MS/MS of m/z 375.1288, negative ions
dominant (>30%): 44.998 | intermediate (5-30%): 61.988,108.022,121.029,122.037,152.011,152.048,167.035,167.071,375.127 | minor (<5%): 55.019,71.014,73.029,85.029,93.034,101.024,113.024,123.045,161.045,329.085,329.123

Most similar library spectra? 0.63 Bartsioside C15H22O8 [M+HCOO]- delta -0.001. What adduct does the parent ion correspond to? [M+HCOO]-. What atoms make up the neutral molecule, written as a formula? C15H22O8. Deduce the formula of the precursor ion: C16H23O10-. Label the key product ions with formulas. 152.048 C8H8O3-; 121.029 C7H5O2-; 44.998 CHO2-. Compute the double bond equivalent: 5. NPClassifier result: Shikimates and Phenylpropanoids / Phenylethanoids (C6-C2) / Phenylethanoids. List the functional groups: alcohol; methoxy; glycoside; benzene ring. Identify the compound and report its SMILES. COc1cc(CCO)ccc1OC1OC(CO)C(O)C(O)C1O. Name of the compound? Homovanillyl alcohol 4-O-glucoside. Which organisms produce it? Saussurea medusa. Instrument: Orbitrap ID-X, MSn scans merged into one pseudo-MS2. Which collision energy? NCE 15/20/40/60 merged.
